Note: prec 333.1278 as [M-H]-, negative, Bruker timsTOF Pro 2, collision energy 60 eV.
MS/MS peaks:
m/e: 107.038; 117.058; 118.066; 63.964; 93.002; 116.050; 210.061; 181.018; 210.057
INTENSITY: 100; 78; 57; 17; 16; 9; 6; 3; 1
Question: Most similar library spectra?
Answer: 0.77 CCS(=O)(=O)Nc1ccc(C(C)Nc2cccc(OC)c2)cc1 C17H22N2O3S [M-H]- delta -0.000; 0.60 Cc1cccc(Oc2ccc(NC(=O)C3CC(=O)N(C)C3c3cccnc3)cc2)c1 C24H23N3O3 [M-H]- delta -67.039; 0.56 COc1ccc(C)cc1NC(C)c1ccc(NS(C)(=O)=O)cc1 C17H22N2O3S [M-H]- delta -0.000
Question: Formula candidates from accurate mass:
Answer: C17H22N2O3S (-0.1 ppm), C8H24FN6O3PS (-0.4 ppm), C15H16F2N6O (-0.9 ppm); 62 CHNOPSFCl formulas within 10 ppm
Question: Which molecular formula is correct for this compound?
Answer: C17H22N2O3S
Question: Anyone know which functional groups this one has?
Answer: methoxy, aniline nitrogen, sulfonamide, benzene ring
Question: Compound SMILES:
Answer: CCS(=O)(=O)Nc1ccc(C(C)Nc2ccccc2OC)cc1
